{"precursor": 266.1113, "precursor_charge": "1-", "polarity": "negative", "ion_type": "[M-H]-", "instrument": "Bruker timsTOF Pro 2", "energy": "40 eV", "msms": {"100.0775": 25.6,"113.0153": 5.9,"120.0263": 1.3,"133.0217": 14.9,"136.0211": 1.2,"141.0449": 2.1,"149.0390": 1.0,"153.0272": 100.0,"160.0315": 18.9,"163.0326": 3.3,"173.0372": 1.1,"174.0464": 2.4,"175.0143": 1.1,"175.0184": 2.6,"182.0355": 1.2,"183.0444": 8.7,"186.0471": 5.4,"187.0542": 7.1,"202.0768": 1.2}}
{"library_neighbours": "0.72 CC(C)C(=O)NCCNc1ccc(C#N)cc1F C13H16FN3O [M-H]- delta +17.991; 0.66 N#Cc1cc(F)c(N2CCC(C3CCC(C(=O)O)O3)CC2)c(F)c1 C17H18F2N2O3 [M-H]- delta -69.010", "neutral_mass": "267.1183", "candidate_formulas": "C13H15F2N3O (+1.0 ppm), C9H22N3O2PS (+5.8 ppm), C13H18FN3S (-7.4 ppm); 14 CHNOPSFCl formulas within 10 ppm", "formula": "C13H15F2N3O", "fragments": "186.0471 C10H5FN3-, 183.0444 C10H5N3O-, 153.0272 C7H3F2N2-, 100.0775 C5H10NO-", "smiles": "CCCNC(=O)CCNc1c(F)cc(C#N)cc1F", "name": "3-[(4-cyano-2,6-difluorophenyl)amino]-N-propylpropanamide"}
